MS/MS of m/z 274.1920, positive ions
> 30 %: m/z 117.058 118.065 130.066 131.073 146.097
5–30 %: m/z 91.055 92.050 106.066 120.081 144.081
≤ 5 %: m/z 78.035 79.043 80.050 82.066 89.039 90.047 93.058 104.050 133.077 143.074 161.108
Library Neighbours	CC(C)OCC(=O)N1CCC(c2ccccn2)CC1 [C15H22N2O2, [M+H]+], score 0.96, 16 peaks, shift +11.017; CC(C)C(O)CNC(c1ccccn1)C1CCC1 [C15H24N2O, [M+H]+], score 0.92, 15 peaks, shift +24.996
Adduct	[M+H]+
Formula	C16H23N3O
Fragments	130.066 C9H8N+, 118.065 C8H8N+, 117.058 C8H7N+
Groups	urea, pyridine, piperidine
Smiles	O=C(NC1CCCC1)N1CCC(c2ccccn2)CC1
Instrument	Bruker timsTOF Pro 2
Collision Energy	60 eV
Ccs	166.6
